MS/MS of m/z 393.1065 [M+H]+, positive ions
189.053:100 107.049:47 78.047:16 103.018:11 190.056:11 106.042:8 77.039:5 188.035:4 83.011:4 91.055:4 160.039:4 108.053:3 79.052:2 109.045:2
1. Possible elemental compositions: C19H15F3N2O4 (+2.1 ppm), C9H16F4N8O3S (-2.5 ppm), C27H14F2O (-5.2 ppm); 185 CHNOPSFCl formulas within 10 ppm
2. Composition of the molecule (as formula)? C19H15F3N2O4
3. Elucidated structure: CN1C(=O)c2ccc(C(=O)NCc3ccc(OCC(F)(F)F)cc3)cc2C1=O
4. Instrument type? Bruker timsTOF Pro 2
5. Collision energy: 60 eV
6. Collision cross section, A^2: 198.6
